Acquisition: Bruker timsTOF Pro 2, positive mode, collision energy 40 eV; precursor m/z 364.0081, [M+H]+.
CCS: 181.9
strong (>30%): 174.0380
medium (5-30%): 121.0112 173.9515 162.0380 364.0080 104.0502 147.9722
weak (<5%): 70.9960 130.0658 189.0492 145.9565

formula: C16H11Cl2N3OS
smiles: O=C(NCc1cnc(-c2ccccc2)s1)c1c(Cl)cncc1Cl
